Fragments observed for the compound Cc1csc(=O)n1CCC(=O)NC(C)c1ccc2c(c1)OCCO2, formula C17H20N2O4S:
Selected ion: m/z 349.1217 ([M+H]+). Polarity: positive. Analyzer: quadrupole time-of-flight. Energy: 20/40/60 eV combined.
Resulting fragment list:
strong, over 30% | 163.076
medium, 5 to 30% | 91.054,119.049
weak, up to 5% | 107.085,117.069,120.057,170.027
